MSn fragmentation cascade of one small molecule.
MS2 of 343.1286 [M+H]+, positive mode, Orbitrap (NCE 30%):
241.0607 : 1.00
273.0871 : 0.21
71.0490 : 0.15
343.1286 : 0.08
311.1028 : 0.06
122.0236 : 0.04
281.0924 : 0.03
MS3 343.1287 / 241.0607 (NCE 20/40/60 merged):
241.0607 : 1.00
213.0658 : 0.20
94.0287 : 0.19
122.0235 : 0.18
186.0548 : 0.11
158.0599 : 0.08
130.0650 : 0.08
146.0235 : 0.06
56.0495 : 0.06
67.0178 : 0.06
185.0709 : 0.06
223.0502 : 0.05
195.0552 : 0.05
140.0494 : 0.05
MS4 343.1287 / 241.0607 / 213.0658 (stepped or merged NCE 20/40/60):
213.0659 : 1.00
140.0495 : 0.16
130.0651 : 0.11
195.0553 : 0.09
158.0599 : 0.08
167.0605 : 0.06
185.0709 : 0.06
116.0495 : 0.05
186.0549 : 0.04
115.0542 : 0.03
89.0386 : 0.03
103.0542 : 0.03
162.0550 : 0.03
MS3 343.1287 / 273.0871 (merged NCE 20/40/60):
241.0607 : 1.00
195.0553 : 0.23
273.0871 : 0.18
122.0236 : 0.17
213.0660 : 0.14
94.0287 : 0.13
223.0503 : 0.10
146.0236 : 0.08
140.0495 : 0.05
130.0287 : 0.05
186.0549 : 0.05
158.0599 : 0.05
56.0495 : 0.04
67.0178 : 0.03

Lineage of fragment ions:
C18H19N2O5+, minus C5H10O2 gives C13H9N2O3+, minus CO gives C12H9N2O2+
C18H19N2O5+, minus C4H6O gives C14H13N2O4+
formula: C18H18N2O5
smiles: COC(=O)c1ccccc1NC(=O)c1ccnc(OC2CCOC2)c1
